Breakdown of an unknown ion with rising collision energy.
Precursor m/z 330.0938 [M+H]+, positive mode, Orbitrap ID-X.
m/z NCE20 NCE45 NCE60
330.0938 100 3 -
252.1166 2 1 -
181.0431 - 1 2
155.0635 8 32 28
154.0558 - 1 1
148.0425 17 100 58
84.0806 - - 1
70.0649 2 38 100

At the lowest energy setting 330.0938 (C13H20N3O3S2+) is the base peak; at the highest, 70.0649 (C4H8N+) is.
What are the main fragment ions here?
155.0635 C7H11N2S+; 148.0425 C5H10NO2S+; 70.0649 C4H8N+
Neutral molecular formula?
C13H19N3O3S2
Suggested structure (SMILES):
CS(=O)(=O)N1CCCC1C(=O)Nc1nc2c(s1)CCCC2
